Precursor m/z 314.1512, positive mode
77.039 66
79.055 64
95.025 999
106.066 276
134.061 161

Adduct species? [M+H]+. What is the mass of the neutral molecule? 313.1426. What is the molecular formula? C17H19N3O3. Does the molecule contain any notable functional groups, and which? carboxylic acid, amide, benzene ring, pyrazole. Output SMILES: c1cnn(C2CCCC2)c1C(=O)Nc1ccc(C(=O)O)c(C)c1. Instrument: Bruker timsTOF Pro 2. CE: 60 eV.
